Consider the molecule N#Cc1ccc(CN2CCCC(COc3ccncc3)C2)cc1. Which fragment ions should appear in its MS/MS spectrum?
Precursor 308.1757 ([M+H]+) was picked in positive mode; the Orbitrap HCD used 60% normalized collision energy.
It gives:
"MZ","I","ion"
"116.0493","1.00","C8H6N+"
"159.0915","0.19","C10H11N2+"
"213.1387","0.07","C14H17N2+"
"89.0384","0.04","C7H5+"
"96.0806","0.03","C6H10N+"
"44.0494","0.02","C2H6N+"
"55.0541","0.02","C4H7+"
